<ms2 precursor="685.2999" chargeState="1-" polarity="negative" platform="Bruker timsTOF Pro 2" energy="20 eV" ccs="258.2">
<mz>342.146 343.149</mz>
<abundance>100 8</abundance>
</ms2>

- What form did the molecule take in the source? [2M-H]-
- What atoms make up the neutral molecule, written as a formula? C18H21N3O4
